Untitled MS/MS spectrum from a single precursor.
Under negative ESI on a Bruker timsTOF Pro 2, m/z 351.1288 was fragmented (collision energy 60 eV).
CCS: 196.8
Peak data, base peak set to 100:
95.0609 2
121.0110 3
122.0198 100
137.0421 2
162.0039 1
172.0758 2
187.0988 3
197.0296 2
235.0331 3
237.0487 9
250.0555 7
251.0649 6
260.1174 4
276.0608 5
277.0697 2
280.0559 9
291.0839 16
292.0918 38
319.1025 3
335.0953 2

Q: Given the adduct [M-H]-, what is the neutral mass? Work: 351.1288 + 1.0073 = 352.1361 Da.
Even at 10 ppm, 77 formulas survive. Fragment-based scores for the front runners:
C19H20N4OS +0.8 ppm, 99%
C9H18F2N10OS +2.0 ppm, 99%
C11H24N6O3S2 +2.7 ppm, 99%
C16H18F2N4O3 +3.9 ppm, 99%
On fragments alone C19H20N4OS and C11H24N6O3S2 are a draw. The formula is C19H20N4OS (+0.8 ppm, RDBE 12).
Interpreting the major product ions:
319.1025 C18H15N4S-, loss of CH4O
237.0487 C14H9N2S-, loss of C5H10N2O
122.0198 C7H6S-, loss of C12H13N4O
What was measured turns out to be CSc1ccc(C)c(C(=O)Nc2ccc(-n3nc(C)cc3C)nc2)c1, i.e. C19H20N4OS.
